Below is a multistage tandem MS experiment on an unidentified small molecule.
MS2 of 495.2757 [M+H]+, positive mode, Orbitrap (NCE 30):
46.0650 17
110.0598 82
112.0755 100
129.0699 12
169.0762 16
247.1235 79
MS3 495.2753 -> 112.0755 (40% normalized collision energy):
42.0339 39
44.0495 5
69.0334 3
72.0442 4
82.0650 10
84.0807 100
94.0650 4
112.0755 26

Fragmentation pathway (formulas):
C31H35N4O2+ -(C25H25N3O)-> C6H10NO+
{"formula": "C31H34N4O2", "smiles": "C(=CCNCCOc1ccc(C(=C(CC)c2ccccc2)c2ccc3[nH]ncc3c2)cc1)C(=O)N(C)C"}
